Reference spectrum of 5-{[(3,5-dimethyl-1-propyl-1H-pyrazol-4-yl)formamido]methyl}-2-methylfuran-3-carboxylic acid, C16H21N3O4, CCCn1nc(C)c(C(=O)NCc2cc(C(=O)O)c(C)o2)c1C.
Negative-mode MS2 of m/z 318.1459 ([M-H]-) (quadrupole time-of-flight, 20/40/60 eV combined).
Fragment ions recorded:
strong (>30%): 274.1561 110.0615
medium (5-30%): 318.1455 136.0405 94.0300 218.1295 180.1144 256.1457
